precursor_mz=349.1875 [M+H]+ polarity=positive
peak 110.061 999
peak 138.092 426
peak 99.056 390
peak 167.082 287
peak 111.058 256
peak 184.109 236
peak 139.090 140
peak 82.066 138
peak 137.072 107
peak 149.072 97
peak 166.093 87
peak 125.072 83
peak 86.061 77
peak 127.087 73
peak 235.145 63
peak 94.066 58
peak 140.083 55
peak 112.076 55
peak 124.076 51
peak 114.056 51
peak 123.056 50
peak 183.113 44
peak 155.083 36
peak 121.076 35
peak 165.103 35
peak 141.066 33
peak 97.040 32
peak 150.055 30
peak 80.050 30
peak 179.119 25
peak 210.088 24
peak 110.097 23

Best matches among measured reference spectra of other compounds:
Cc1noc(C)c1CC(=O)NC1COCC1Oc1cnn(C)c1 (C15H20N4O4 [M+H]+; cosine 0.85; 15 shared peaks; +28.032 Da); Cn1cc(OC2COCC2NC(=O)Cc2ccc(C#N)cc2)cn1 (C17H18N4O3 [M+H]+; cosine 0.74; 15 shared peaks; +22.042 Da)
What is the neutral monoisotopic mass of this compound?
348.1798
What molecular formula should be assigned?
C17H24N4O4
Assign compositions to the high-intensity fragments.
167.082 C8H11N2O2+, 138.092 C8H12NO+, 111.058 C5H7N2O+, 110.061 C6H8NO+, 99.056 C4H7N2O+
The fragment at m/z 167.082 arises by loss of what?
C9H14N2O2
Annotation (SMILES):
CCc1noc(CC)c1CC(=O)NC1COCC1Oc1cnn(C)c1
Instrument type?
Bruker timsTOF Pro 2
Collision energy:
40 eV
CCS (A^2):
175.1
